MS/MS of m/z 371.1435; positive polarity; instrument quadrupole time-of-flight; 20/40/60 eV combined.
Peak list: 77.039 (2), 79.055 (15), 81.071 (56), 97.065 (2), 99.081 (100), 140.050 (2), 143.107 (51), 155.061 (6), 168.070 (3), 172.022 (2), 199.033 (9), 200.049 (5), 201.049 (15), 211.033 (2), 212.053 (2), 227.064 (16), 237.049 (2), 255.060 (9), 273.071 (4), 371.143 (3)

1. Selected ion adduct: [M+H]+
2. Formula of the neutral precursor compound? C20H22N2O3S
3. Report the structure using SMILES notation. c1ccccc1-c1cc(C#N)c(NC(=O)C(C)OCC2CCCCO2)s1
